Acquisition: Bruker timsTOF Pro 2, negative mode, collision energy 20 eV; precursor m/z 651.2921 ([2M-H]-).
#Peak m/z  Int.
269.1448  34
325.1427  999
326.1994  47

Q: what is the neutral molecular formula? C16H18N6O2
Note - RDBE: 11
